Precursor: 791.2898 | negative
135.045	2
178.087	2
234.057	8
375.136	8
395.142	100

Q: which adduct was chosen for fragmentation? [2M-H]-
What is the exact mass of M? 396.1485
What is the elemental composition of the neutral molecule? C22H21FN2O4
Give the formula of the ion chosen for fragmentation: C44H41F2N4O8-
Predicted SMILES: O=C(CCc1ncc(-c2ccccc2F)o1)N1CCOC(c2cccc(O)c2)C1
Instrument: Bruker timsTOF Pro 2
Collision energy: 20/40/60 eV combined
CCS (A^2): 265.0
